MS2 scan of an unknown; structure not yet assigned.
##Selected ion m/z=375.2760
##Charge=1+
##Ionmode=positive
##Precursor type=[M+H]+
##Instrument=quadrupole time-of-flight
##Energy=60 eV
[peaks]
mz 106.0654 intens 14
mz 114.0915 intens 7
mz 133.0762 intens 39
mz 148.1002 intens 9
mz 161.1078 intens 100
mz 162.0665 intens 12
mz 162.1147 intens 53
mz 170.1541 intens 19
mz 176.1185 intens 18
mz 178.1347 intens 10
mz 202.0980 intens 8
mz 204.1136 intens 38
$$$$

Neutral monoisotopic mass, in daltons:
374.2682
Formula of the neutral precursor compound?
C21H34N4O2
Functional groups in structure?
amide; tertiary amine; aniline nitrogen; pyridine; morpholine; pyrrolidine
Title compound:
2-(2,6-dimethylmorpholin-4-yl)-3-methyl-N-{[6-(pyrrolidin-1-yl)pyridin-3-yl]methyl}butanamide
Elucidated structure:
C1C(C)OC(C)CN1C(C(=O)NCc1ccc(N2CCCC2)nc1)C(C)C
